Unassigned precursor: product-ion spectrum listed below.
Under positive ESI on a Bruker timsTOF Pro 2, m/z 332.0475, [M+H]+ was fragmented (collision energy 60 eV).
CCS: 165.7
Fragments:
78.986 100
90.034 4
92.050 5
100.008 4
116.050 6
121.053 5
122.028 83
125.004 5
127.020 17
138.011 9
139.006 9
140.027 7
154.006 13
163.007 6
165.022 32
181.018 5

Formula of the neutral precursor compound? C12H14ClN3O4S
2D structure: COc1c(Cl)cccc1-c1noc(CN(C)S(C)(=O)=O)n1
